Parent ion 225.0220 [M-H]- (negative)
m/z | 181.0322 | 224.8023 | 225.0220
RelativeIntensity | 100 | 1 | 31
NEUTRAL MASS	226.0300
CANDIDATE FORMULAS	C5H11ClN4O2S (+0.7 ppm), C7H8F2O6 (+1.7 ppm), C11H11FS2 (+2.9 ppm), C10H10O4S (-3.1 ppm); 8 CHNOPSFCl formulas within 5 ppm
FORMULA	C10H10O4S
FRAGMENTS	181.0322 C9H9O2S-
NEUTRAL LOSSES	CO2 (carbon dioxide) to 181.0322
SMILES	O=C(O)c1ccc2c(c1)CCCS2(=O)=O
INSTRUMENT	Orbitrap ID-X
COLLISION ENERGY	NCE 20%
